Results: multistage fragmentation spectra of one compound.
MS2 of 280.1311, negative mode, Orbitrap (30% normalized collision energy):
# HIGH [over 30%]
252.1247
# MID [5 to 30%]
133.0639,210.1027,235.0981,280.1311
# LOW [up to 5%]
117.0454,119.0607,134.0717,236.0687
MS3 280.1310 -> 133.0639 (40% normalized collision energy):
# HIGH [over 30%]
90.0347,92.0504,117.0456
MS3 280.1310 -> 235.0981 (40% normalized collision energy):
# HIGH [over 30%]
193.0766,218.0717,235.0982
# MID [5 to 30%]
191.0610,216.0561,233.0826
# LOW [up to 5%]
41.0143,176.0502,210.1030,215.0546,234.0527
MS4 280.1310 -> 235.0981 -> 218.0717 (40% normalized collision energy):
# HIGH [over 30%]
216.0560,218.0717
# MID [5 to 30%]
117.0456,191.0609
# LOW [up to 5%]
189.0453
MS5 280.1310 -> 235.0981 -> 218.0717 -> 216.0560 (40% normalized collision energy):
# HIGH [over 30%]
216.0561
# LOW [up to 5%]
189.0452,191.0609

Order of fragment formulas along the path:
C14H14N7- -(C7H7N4)-> C7H7N3-
C14H14N7- -(H3N3)-> C14H11N4- -(H3N)-> C14H8N3- -(H2)-> C14H6N3-
- Ionized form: [M-H]-
- So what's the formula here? C14H15N7
- Into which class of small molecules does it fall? Phenylhydrazines
- Structural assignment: N=C(N)c1ccc(N=NNc2ccc(C(=N)N)cc2)cc1
- Known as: Diminazene
